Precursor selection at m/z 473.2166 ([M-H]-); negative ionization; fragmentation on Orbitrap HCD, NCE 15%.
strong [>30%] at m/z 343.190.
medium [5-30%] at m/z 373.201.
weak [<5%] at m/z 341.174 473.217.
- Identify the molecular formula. C26H34O8
- Assign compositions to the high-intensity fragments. 373.201 C22H29O5-; 343.190 C21H27O4-
- What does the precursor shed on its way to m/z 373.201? C4H4O3
- What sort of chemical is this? Steroids and steroid derivatives / Pregnane steroids
- What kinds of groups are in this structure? carboxylic acid; ester; ketone; alcohol; steroid-type tetracycle
- What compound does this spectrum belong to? Methylprednisolone hemisuccinate
- Which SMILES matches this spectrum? CC1CC2C(C(O)CC3(C)C2CCC3(O)C(=O)COC(=O)CCC(=O)O)C2(C)C=CC(=O)C=C12
